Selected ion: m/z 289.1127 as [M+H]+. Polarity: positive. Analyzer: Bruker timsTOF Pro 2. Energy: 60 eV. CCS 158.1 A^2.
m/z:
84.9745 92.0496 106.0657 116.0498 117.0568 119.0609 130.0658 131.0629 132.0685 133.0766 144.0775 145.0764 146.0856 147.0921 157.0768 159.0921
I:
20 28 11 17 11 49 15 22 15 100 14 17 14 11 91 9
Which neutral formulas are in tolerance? C11H14F6N2 (-2.4 ppm), C19H13FN2 (-3.0 ppm), C14H16N4OS (+3.3 ppm), C11H22F2O2S2 (+8.7 ppm); 35 CHNOPSFCl formulas within 10 ppm. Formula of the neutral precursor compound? C14H16N4OS. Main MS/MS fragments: 157.0768 C10H9N2+; 145.0764 C9H9N2+; 133.0766 C8H9N2+; 119.0609 C7H7N2+; 92.0496 C6H6N+. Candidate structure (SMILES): CC1CCN(C)c2ccccc2N1C(=O)c1csnn1.
